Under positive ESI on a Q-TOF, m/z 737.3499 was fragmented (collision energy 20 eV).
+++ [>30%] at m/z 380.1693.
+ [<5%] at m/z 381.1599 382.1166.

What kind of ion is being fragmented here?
[2M+Na]+
Monoisotopic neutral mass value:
357.1801
Assigned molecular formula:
C18H23N5O3
